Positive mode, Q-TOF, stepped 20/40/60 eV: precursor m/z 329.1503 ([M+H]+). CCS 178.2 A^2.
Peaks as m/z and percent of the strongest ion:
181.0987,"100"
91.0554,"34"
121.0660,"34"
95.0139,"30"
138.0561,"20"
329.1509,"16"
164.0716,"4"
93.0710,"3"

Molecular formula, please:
C18H20N2O4
Report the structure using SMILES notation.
COc1ccccc1CC(=O)N1CCN(C(=O)c2ccco2)CC1
